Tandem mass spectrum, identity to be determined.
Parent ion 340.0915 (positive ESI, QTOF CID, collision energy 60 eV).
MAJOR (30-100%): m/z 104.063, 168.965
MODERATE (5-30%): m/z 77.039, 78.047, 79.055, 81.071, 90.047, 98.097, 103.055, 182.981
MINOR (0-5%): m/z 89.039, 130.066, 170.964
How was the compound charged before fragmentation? [M+H]+. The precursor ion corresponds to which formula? C16H23BrNO2+. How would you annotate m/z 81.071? C6H9+. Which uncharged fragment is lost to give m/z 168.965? C9H17NO2. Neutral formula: C16H22BrNO2. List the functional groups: amide, methoxy, benzene ring, aryl bromide. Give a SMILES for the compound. c1(CCC(=O)NCC2(COC)CCC2)ccccc1Br.
